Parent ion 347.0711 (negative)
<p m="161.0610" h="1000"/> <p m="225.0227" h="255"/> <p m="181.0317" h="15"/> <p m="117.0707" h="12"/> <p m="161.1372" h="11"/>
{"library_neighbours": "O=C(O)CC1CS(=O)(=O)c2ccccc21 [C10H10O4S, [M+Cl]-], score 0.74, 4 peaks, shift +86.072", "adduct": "[M-H]-", "neutral_mass": "348.0780", "candidate_formulas": "C16H16N2O5S (+1.1 ppm), C13H14F6O4 (-3.6 ppm), C9H10F6N6O2 (+4.1 ppm); 116 CHNOPSFCl formulas within 10 ppm", "formula": "C16H16N2O5S", "groups": "carboxylic acid; sulfonamide; benzene ring; pyridine", "smiles": "Cc1ccc(NS(=O)(=O)c2cc(C(=O)O)cc3c2CCC3)c(O)n1", "instrument": "Bruker timsTOF Pro 2", "collision_energy": "40 eV", "ccs": "169.1"}
